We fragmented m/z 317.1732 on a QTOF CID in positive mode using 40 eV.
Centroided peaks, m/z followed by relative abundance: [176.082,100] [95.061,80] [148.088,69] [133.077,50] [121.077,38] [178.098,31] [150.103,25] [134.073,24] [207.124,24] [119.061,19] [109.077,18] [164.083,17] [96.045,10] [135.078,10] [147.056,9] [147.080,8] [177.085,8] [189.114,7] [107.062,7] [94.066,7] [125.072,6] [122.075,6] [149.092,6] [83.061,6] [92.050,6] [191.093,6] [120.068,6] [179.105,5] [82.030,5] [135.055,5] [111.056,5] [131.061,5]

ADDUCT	[M+H]+
NEUTRAL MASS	316.1648
PRECURSOR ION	C15H21N6O2+
FORMULA	C15H20N6O2
GROUPS	lactam, secondary amine, pyrazole
SMILES	CN1C(=O)CC(NCc2nc(C3CC3)no2)C1c1ccnn1C
